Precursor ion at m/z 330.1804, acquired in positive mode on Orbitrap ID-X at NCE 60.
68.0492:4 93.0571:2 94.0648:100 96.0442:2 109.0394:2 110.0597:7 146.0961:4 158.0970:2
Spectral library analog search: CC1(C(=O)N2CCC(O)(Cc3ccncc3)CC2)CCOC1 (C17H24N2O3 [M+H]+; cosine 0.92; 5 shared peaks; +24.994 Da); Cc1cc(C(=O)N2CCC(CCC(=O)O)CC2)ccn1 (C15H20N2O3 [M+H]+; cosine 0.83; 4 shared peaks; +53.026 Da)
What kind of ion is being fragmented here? [M+H]+
Molecule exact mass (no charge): 329.1739
Provide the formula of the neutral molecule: C18H23N3O3
Give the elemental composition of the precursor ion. C18H24N3O3+
Fragment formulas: 146.0961 C10H12N+; 110.0597 C6H8NO+; 94.0648 C6H8N+
Which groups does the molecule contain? amide; alcohol; pyridine; piperidine
Identify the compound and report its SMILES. Cc1noc(C)c1CC(=O)N1CCC(O)(Cc2ccncc2)CC1
